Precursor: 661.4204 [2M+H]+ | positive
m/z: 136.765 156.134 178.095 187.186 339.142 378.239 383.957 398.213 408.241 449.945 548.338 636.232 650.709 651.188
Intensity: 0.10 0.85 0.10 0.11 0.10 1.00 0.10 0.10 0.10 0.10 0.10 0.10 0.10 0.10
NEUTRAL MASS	330.2056
FORMULA	C18H26N4O2
SMILES	CCCn1c(C)nnc1CNC(CC)c1ccc2c(c1)OCCO2
NAME	[1-(2,3-dihydro-1,4-benzodioxin-6-yl)propyl][(5-methyl-4-propyl-4H-1,2,4-triazol-3-yl)methyl]amine
INSTRUMENT	Bruker timsTOF Pro 2
COLLISION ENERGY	40 eV
CCS	247.6
